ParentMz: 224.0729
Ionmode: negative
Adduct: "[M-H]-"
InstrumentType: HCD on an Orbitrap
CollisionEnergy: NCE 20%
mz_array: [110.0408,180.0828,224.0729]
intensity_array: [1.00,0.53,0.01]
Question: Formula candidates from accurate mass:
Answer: C11H12FNO3 (+0.2 ppm), C8H17Cl2N3 (+1.0 ppm), C6H13ClFN5O (+4.0 ppm), C8H13F2NO4 (-4.8 ppm); 7 CHNOPSFCl formulas within 5 ppm
Question: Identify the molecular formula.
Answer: C11H12FNO3
Question: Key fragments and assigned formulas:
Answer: 180.0828 C10H11FNO-; 110.0408 C6H5FN-
Question: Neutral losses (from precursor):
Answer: CO2 (carbon dioxide) to 180.0828
Question: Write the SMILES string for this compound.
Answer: c1ccc(NC(=O)C(C)C)c(C(=O)O)c1F
